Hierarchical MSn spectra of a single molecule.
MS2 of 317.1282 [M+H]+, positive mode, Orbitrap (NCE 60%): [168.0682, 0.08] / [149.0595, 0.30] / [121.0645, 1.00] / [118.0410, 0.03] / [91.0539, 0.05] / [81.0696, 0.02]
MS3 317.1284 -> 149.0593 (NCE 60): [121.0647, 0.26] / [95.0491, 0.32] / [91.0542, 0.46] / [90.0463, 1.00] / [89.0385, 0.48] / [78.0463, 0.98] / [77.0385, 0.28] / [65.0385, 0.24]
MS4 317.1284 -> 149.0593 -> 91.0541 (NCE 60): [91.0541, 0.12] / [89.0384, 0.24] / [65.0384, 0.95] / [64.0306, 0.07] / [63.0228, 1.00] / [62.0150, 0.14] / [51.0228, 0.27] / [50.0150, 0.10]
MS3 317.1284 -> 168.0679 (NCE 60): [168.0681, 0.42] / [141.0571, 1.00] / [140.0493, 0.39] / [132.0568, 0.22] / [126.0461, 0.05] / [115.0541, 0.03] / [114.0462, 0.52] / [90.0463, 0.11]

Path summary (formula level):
C20H17N2O2+ -(C11H8N2)-> C9H9O2+ -(C2H2O2)-> C7H7+
C20H17N2O2+ -(C9H9O2)-> C11H8N2+
formula	C20H16N2O2
smiles	CC(=O)Oc1ccc(Cn2cnc3cc4ccccc4cc32)cc1
